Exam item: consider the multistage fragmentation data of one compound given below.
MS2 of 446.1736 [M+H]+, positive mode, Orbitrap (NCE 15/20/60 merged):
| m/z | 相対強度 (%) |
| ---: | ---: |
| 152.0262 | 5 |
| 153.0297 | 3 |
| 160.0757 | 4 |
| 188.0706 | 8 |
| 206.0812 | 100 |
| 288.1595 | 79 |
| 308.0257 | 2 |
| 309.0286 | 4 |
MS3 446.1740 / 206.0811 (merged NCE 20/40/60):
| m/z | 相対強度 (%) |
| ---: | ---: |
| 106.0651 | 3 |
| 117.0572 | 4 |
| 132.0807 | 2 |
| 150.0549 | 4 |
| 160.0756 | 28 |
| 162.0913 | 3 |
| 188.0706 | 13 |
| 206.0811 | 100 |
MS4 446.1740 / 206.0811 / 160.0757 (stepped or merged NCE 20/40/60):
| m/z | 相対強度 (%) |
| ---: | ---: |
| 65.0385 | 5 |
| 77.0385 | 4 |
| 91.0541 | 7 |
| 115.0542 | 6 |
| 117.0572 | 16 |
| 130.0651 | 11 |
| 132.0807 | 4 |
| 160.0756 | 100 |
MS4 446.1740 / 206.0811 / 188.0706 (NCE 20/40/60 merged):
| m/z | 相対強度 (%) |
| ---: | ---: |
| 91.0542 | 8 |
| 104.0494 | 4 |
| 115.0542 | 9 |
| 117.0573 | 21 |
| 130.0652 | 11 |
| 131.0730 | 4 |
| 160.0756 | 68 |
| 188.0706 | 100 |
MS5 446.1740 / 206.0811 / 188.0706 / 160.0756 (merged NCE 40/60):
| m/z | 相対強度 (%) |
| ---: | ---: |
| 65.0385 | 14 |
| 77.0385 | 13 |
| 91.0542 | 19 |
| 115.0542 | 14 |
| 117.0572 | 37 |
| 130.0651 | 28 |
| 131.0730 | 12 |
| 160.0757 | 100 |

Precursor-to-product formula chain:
C24H29ClNO5+, minus C13H17ClO2 gives C11H12NO3+, minus CH2O2 gives C10H10NO+
C24H29ClNO5+, minus C13H17ClO2 gives C11H12NO3+, minus H2O gives C11H10NO2+, minus CO gives C10H10NO+
{"formula": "C24H28ClNO5", "smiles": "COc1cc(C2C(C(=O)OC3CCCCC3)=C(C)NC3=C2C(=O)CCC3)cc(Cl)c1O"}
